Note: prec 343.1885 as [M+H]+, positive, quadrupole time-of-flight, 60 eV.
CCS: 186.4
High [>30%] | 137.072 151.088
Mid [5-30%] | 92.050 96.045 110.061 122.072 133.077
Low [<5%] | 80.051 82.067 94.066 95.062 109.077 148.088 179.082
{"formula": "C17H22N6O2", "groups": "amide; aniline nitrogen; piperazine; pyrimidine", "smiles": "c1cnc(N2CCN(C(=O)CCc3c(C)nc(C)[nH]c3=O)CC2)nc1"}
